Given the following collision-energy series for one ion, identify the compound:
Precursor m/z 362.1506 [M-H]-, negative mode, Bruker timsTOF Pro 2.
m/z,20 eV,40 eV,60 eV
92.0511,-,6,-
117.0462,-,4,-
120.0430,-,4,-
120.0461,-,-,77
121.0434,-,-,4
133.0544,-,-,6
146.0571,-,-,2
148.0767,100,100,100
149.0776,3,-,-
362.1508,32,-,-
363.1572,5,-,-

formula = C21H21N3O3
smiles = O=C(CCCc1nnc(-c2ccccc2)o1)N1CCCc2cccc(O)c21
name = 1-(8-hydroxy-1,2,3,4-tetrahydroquinolin-1-yl)-4-(5-phenyl-1,3,4-oxadiazol-2-yl)butan-1-one
